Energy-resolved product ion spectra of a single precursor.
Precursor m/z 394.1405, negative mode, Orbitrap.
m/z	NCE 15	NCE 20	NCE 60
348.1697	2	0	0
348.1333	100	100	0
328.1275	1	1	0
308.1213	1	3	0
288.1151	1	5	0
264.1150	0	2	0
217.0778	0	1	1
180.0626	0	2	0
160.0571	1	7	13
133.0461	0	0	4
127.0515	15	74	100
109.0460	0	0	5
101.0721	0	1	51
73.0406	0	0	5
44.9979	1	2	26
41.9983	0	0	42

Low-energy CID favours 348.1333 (C15H18F4N3O2-), whereas high-energy CID favours 127.0515 (C5H7N2O2-).
{"adduct": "[M+HCOO]-", "formula": "C15H19F4N3O2", "smiles": "CCNC(=O)CNC(=O)C(NCC(F)(F)F)c1ccc(F)cc1C"}
